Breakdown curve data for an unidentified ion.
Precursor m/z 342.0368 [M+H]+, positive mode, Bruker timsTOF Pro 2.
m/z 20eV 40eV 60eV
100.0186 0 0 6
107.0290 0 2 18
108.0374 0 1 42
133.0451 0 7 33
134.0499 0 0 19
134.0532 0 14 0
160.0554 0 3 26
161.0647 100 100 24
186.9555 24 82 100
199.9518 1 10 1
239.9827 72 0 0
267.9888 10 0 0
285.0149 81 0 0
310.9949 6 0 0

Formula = C12H13BrFN5O
Smiles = c1(Br)cc(F)ccc1Cn1cc(CNC(=O)NC)nn1
Name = 1-({1-[(2-bromo-4-fluorophenyl)methyl]-1H-1,2,3-triazol-4-yl}methyl)-3-methylurea
